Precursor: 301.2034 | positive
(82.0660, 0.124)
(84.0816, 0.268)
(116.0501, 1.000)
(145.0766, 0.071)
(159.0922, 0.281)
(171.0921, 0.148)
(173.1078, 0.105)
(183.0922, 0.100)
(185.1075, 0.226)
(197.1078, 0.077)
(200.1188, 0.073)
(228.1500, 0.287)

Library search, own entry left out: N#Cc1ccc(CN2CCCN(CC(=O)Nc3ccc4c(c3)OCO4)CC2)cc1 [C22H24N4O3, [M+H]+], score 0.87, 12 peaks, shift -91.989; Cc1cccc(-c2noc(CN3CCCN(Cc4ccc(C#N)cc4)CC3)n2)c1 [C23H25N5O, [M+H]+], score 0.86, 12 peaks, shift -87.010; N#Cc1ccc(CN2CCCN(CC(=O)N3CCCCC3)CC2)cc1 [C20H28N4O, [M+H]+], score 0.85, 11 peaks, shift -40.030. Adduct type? [M+H]+. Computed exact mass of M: 300.1950. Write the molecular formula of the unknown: C17H24N4O. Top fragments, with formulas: 228.1500 C14H18N3+, 185.1075 C12H13N2+, 159.0922 C10H11N2+, 116.0501 C8H6N+, 84.0816 C5H10N+. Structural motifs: amide, tertiary amine, nitrile, benzene ring. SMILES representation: CN(C)C(=O)CN1CCCN(Cc2cccc(C#N)c2)CC1. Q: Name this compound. 2-{4-[(3-cyanophenyl)methyl]-1,4-diazepan-1-yl}-N,N-dimethylacetamide. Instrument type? Bruker timsTOF Pro 2. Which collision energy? 40 eV. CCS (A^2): 171.9.
